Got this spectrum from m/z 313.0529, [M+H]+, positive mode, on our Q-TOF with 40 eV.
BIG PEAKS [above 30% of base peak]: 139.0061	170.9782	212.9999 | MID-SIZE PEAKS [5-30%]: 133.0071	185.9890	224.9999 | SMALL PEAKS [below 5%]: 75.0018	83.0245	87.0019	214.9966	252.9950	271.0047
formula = C12H13ClN4O2S
fragments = 271.0047 C9H8ClN4O2S+; 224.9999 C8H6ClN4S+; 212.9999 C7H6ClN4S+
smiles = CC(C)OCC(=O)Nc1nc(-c2ncccc2Cl)ns1
